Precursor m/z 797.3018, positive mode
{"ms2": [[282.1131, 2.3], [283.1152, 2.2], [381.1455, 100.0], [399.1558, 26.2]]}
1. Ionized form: [2M+H]+
2. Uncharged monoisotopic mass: 398.1478
3. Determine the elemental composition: C21H22N2O6
4. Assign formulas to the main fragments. 399.1558 C21H23N2O6+
5. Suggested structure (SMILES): COc1ccc(N2CC(C(=O)NCc3ccc(OC)c(C(=O)O)c3)CC2=O)cc1
6. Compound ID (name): 2-methoxy-5-({[1-(4-methoxyphenyl)-5-oxopyrrolidin-3-yl]formamido}methyl)benzoic acid
7. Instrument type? Bruker timsTOF Pro 2
8. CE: 40 eV
9. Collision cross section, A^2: 271.0
